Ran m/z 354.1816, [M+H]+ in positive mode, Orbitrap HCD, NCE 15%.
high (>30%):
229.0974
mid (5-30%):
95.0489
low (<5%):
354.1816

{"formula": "C20H23N3O3", "smiles": "c1(C)ccoc1CN(C)C(=O)c1ccc2c(c1)[nH]c(=O)n2C1CCCC1"}
